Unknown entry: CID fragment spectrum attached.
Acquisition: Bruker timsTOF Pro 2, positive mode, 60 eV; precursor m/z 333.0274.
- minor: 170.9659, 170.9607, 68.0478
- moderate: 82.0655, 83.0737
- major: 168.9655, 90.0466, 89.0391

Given [M+H]+, one obtains M = 333.0274 - 1.0073 = 332.0201 Da.
Elemental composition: C12H17BrN2O2S, +2.1 ppm, RDBE 5.
With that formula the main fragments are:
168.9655 C7H6Br+, loss of C5H12N2O2S
90.0466 C7H6+, loss of C5H12BrN2O2S
89.0391 C7H5+, loss of C5H13BrN2O2S
83.0737 C5H9N+, loss of C7H9BrNO2S
82.0655 C5H8N+, loss of C7H10BrNO2S
Here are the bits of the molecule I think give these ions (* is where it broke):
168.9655 *c1cc(Br)ccc1C
90.0466 *c1ccc(C)c(*)c1
89.0391 *c1ccc(C)c(*)c1
83.0737 *CC1CCN(*)C1
Note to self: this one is Cc1ccc(Br)cc1S(=O)(=O)N1CCC(CN)C1, C12H17BrN2O2S.
Stereochemical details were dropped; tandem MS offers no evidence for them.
